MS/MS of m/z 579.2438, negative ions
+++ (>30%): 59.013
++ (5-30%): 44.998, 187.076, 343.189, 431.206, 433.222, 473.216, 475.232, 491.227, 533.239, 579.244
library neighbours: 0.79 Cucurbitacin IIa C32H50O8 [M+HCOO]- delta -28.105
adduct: [M+HCOO]-
neutral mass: 534.2465
candidate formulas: C29H39FO6S (+0.9 ppm), C28H38O10 (-1.7 ppm), C19H39N10O2PS2 (+3.6 ppm), C22H39F4N2O6P (-4.8 ppm); 168 CHNOPSFCl formulas within 5 ppm
formula: C28H38O10
fragments: 533.239 C28H37O10-, 491.227 C26H35O9-, 187.076 C12H11O2-, 59.013 C2H3O2-, 44.998 CHO2-
neutral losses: CH2O2 (formic acid from the adduct) to 533.239
rdbe: 10
class: Organoheterocyclic compounds > Naphthopyrans
smiles: C=C1CC2C3(C)C(OC(C)=O)CC(=O)OC(C)(C)C3C(O)C(OC(C)=O)C2(C)C2C(=O)OC(C)C(=O)C12C
instrument: Orbitrap ID-X
collision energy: stepped or merged NCE 15/20/30/60
